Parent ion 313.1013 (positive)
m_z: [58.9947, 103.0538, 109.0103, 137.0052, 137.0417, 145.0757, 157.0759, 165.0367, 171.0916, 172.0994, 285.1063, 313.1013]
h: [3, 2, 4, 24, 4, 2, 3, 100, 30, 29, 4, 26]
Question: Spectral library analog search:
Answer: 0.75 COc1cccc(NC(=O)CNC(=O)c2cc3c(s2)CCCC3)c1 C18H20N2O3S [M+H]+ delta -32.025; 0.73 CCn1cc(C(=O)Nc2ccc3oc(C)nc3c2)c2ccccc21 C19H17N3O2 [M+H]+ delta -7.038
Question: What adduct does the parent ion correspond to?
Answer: [M+H]+
Question: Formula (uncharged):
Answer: C17H16N2O2S
Question: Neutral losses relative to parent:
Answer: CO (carbon monoxide) to 285.1063
Question: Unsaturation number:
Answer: 11
Question: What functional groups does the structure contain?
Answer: amide; lactam; thioether; benzene ring
Question: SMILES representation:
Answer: CCSc1ccc(C(=O)N2CC(=O)Nc3ccccc32)cc1
Question: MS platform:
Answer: Orbitrap ID-X
Question: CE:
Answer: NCE 20/30/60 merged
